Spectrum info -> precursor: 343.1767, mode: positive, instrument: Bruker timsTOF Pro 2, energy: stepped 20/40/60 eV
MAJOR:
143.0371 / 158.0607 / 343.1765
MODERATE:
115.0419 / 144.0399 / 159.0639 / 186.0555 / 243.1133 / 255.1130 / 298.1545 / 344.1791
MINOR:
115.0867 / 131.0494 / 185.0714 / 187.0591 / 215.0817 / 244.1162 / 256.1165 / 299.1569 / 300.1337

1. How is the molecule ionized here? [M+H]+
2. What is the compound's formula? C18H22N4O3
3. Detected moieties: amide; methoxy; tertiary amine; benzene ring; pyridine
4. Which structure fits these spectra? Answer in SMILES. COc1nc(C(=O)N2CCCN(CC(N)=O)CC2)cc2ccccc12
